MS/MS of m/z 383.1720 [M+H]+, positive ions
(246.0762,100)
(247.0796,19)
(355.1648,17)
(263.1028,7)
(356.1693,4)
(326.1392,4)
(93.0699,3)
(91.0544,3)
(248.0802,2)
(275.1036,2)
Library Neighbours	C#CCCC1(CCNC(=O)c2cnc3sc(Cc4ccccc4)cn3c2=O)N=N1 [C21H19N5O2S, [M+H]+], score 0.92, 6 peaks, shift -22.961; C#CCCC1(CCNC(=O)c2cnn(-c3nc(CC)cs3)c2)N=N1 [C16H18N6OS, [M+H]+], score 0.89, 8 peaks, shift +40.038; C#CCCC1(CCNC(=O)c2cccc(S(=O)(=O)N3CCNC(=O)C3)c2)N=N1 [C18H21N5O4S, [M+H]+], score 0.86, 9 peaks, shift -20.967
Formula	C20H22N4O4
Precursor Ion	C20H23N4O4+
Neutral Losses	N2 (nitrogen) to 355.1648
Groups	amide; imide; phenol; benzene ring; alkyne
Smiles	C#CCCC1(CCNC(=O)c2ccc(N3C(=O)CC(C)(C)C3=O)cc2O)N=N1
Instrument	Bruker timsTOF Pro 2
Collision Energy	20 eV
Ccs	197.1
